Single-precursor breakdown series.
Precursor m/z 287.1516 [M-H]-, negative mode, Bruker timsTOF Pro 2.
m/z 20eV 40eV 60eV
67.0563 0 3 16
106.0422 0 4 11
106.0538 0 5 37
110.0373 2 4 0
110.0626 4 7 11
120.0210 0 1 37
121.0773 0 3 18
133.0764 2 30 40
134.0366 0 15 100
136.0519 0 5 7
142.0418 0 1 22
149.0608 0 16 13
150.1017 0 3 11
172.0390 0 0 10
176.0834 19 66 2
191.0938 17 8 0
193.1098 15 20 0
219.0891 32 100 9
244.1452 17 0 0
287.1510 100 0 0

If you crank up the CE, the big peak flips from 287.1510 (C15H19N4O2-) to 134.0366 (C6H4N3O-).
- Peak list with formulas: 244.1452 C14H18N3O-; 219.0891 C10H11N4O2-; 193.1098 C9H13N4O-; 191.0938 C9H11N4O-; 176.0834 C9H10N3O-; 134.0366 C6H4N3O-; 133.0764 C8H9N2-; 121.0773 C7H9N2-
- What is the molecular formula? C15H20N4O2
- Molecular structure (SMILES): CC(C)C#CC(=O)N1CCCCC1c1[nH]ncc1C(N)=O
